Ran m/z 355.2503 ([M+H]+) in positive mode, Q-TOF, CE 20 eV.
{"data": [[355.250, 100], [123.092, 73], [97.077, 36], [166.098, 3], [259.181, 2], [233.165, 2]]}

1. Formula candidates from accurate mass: C18H31FN4O2 (-0.2 ppm), C21H30N4O (+3.0 ppm), C15H32F2N4O3 (-3.5 ppm), C15H35FN4O2S (-9.7 ppm); 22 CHNOPSFCl formulas within 10 ppm
2. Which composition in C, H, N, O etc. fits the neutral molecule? C21H30N4O
3. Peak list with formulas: 123.092 C7H11N2+; 97.077 C5H9N2+
4. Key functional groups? urea, benzene ring, pyrazole
5. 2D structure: Cc1nn(C)cc1C(C)NC(=O)NCC1CC(C(C)C)c2ccccc21
6. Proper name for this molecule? 1-[1-(1,3-dimethyl-1H-pyrazol-4-yl)ethyl]-3-{[(1R,3S)-3-(propan-2-yl)-2,3-dihydro-1H-inden-1-yl]methyl}urea
